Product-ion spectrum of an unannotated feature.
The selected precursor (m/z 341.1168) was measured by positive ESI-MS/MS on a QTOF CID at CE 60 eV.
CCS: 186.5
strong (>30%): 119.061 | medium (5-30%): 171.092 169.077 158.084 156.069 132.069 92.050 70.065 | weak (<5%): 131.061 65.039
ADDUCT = [M+H]+
FORMULA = C18H17ClN4O
GROUPS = urea; benzene ring; pyrrolidine; imidazole; aryl chloride
NAME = 2-(1H-1,3-benzodiazol-2-yl)-N-(4-chlorophenyl)pyrrolidine-1-carboxamide
SMILES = O=C(Nc1ccc(Cl)cc1)N1CCCC1c1nc2ccccc2[nH]1
